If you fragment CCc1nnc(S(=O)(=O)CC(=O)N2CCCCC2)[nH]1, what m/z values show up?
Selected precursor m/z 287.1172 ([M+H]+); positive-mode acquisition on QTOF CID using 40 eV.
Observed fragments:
70.066 71
84.081 218
86.097 637
97.040 25
98.072 256
98.097 72
99.069 36
112.076 101
124.062 24
126.092 26
127.100 68
142.086 26
144.103 61
160.018 999
178.029 116
202.029 323
Collision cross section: 165.0
